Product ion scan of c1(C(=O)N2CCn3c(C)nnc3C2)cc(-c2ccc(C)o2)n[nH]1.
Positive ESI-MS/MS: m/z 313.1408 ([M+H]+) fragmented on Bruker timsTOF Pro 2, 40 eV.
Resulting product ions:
91.054	3
96.056	6
105.045	4
119.050	20
120.045	26
138.090	4
139.099	41
175.051	100
